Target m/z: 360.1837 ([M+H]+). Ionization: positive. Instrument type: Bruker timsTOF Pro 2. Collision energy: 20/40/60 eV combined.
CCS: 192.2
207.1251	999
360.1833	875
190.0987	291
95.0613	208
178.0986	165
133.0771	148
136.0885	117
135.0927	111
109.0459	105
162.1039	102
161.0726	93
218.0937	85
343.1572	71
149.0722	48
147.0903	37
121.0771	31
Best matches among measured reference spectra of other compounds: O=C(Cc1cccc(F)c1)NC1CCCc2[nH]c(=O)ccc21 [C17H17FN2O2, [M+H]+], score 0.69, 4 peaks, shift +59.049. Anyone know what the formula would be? C18H22FN5O2. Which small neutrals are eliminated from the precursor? H3N (ammonia) to 343.1572. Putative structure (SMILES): N1(CC(=O)NCc2ccccc2F)CC(C(N)=O)C(c2cnn(C)c2)C1.
